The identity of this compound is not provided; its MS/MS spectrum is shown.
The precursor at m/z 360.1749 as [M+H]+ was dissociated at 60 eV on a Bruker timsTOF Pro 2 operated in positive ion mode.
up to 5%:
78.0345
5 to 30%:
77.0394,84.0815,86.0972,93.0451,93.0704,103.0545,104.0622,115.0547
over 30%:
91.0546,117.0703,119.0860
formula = C19H25N3O2S
smiles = Cc1ccccc1C(C)Nc1ncccc1S(=O)(=O)N1CCCCC1
name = N-[1-(2-methylphenyl)ethyl]-3-(piperidine-1-sulfonyl)pyridin-2-amine
